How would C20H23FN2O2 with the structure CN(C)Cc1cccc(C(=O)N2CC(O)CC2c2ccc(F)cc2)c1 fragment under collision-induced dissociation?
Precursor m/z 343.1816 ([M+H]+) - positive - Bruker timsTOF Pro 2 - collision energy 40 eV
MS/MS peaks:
**abundant** 91.055 [C7H7+], 119.050
**less abundant** 213.072
